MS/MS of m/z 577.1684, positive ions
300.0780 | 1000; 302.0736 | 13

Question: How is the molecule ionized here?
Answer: [2M+Na]+
Question: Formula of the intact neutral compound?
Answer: C13H15N3O2S
Question: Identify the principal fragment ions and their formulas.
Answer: 300.0780 C13H15N3NaO2S+
Question: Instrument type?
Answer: Bruker timsTOF Pro 2
Question: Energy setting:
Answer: 20 eV
Question: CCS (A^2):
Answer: 236.2
